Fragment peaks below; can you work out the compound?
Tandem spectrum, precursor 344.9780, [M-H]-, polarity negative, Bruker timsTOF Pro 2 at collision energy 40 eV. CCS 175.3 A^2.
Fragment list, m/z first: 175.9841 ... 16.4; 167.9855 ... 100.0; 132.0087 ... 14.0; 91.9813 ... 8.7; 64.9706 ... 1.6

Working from [M-H]-: M = 344.9780 + 1.0073 = 345.9853 Da.
formula_candidates=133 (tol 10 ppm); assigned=C12H11ClN2O4S2; error=+1.2 ppm; rdbe=8
Key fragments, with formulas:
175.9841 C5H6NO2S2-, loss of C7H4ClNO2
167.9855 C7H3ClNO2-, loss of C5H7NO2S2
132.0087 C7H2NO2-, loss of C5H8ClNO2S2
91.9813 CH2NO2S-, loss of C11H8ClNO2S
Interpreted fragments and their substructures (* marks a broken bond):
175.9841 *c1cc(S(=O)(=O)NC)cs1
167.9855 *C(=O)Nc1ccc(Cl)cc1O
132.0087 *C(=O)Nc1ccc(*)cc1O
91.9813 *S(=O)(=O)NC
We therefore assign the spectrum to CNS(=O)(=O)c1csc(C(=O)Nc2ccc(Cl)cc2O)c1, a compound of formula C12H11ClN2O4S2.
